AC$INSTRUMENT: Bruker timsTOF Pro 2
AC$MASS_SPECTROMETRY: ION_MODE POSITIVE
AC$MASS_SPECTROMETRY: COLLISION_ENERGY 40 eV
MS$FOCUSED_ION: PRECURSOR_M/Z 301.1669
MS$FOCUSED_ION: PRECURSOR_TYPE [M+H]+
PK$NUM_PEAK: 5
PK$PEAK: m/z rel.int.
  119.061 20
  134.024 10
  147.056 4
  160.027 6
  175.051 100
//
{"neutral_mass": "300.1586", "formula": "C16H20N4O2", "groups": "amide, primary amine, pyrrolidine, furan, pyrazole", "smiles": "Cn1cc(-c2ccoc2C(=O)N2CC3CCCC3(N)C2)cn1"}
